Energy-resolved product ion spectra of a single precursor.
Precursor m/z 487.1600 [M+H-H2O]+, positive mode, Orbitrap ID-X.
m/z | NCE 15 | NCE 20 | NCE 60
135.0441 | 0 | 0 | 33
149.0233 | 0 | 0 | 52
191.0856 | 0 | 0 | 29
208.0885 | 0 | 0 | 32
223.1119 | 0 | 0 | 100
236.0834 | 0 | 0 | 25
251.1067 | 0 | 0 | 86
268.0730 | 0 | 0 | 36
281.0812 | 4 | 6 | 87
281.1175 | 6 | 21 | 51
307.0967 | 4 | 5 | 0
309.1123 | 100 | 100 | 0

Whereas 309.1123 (C19H17O4+) is the most intense fragment under gentle conditions, 223.1119 (C16H15O+) prevails under harsh ones.
fragments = 309.1123 C19H17O4+; 281.1175 C18H17O3+; 281.0812 C17H13O4+; 268.0730 C16H12O4+; 251.1067 C17H15O2+; 236.0834 C16H12O2+; 223.1119 C16H15O+; 208.0885 C15H12O+
formula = C25H28O11
np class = Shikimates and Phenylpropanoids > Lignans
smiles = COc1cc(C(O)CCOC2OC(CO)C(O)C(O)C2O)cc2cc(-c3ccc4c(c3)OCO4)oc12
reported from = Styrax obassis
